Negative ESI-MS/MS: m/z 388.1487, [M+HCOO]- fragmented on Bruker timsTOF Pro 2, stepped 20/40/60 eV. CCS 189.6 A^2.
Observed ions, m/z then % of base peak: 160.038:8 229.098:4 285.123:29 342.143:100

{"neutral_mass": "343.1508", "fragments": "342.143 C16H19F3N3O2-; 285.123 C14H16F3N2O-; 229.098 C13H13N2O2-; 160.038 C7H5F3N-", "formula": "C16H20F3N3O2", "rdbe": "7", "smiles": "CNC(=O)CCN(C)C1CCN(c2ccc(C(F)(F)F)cc2)C1=O", "name": "N-methyl-3-[methyl({2-oxo-1-[4-(trifluoromethyl)phenyl]pyrrolidin-3-yl})amino]propanamide"}
